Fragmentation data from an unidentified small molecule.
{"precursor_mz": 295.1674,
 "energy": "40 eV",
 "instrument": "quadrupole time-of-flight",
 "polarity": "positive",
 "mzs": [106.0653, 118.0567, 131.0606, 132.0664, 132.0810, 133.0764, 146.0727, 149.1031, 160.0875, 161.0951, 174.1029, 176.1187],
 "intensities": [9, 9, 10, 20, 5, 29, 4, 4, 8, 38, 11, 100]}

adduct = [M+H]+
neutral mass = 294.1593
precursor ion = C16H19N6+
formula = C16H18N6
groups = aniline nitrogen, nitrile, pyridine, pyrrolidine
smiles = CN(C)c1ccc(C2CCCN2c2ncccc2C#N)nn1
